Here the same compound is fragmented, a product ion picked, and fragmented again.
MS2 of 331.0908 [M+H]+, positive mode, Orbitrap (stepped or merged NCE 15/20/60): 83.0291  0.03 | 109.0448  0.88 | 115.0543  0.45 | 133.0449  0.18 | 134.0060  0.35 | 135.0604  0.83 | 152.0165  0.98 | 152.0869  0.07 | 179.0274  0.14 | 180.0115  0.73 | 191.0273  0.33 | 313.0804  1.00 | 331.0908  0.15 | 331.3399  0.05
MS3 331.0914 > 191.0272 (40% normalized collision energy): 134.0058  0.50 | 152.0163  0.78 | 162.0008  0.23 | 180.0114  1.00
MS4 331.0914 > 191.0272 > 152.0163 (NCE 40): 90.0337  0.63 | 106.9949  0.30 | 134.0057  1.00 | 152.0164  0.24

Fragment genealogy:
C17H16FN2O2S+ -(C8H9FO)-> C9H7N2OS+ -(C2HN)-> C7H6NOS+
Empirical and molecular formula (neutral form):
C17H15FN2O2S
Deduced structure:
c1cc(C(CO)CNC(=O)c2nsc3ccccc23)ccc1F
